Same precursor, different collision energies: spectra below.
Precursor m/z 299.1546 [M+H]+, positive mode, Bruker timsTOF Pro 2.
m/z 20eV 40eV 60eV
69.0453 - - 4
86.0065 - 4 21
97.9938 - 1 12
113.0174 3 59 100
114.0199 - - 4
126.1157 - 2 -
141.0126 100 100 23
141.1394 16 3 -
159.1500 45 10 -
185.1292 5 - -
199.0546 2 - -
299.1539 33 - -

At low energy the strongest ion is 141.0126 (C5H5N2OS+), but at high energy 113.0174 (C4H5N2S+) outgrows it.
{"fragments": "159.1500 C8H19N2O+, 141.1394 C8H17N2+, 141.0126 C5H5N2OS+, 113.0174 C4H5N2S+, 97.9938 C3H2N2S+, 86.0065 C3H4NS+", "formula": "C13H22N4O2S", "smiles": "CNc1ncc(C(=O)N2CCN(CC(C)O)CC2C)s1"}
